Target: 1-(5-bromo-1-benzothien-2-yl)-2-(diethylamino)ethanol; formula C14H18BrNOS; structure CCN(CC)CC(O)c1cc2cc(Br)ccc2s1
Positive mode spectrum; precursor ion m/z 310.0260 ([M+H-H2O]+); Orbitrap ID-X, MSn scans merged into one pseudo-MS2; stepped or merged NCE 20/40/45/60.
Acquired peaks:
310.0260 100
280.9871 18
238.9525 16
224.9367 7
160.0340 69
159.0262 7
128.0619 13
116.0620 11
115.0541 48
